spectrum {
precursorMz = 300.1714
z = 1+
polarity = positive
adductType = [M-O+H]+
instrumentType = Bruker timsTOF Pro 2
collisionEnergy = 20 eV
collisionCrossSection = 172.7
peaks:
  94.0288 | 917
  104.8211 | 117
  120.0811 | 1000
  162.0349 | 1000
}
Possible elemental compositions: C8H23FN7O3P (+2.0 ppm), C17H21N3O3 (+2.4 ppm), C11H23F2N3O5 (-4.9 ppm), C10H26N3O6P (+9.9 ppm); 34 CHNOPSFCl formulas within 10 ppm
Neutral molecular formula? C17H21N3O3
Structure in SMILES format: c12c(C(=O)N3CCCc4occc4C3)n[nH]c1C(C)OC(C)C2
